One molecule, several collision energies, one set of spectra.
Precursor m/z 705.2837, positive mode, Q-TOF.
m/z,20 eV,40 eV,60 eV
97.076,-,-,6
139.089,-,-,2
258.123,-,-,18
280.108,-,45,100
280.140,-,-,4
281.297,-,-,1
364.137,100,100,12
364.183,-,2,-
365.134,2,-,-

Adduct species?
[2M+Na]+
Identify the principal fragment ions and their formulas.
364.137 C17H19N5NaO3+; 258.123 C14H16N3O2+
Chemical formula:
C17H19N5O3
Structure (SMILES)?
Cc1noc(C2CN(C(=O)COc3ccccc3C#N)CCN2C)n1
